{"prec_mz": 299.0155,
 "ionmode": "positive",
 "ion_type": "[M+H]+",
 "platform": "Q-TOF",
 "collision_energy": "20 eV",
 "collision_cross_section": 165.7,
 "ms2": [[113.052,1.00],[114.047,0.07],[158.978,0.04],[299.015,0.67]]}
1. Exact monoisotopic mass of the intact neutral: 298.0076
2. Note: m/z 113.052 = C5H6FN2+
3. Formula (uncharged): C13H9Cl2FN2O
4. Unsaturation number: 9
5. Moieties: amide, benzene ring, pyridine, aryl fluoride, aryl chloride
6. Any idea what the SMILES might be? O=C(Cc1ccc(Cl)cc1Cl)Nc1ccncc1F
7. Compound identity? 2-(2,4-dichlorophenyl)-N-(3-fluoropyridin-4-yl)acetamide
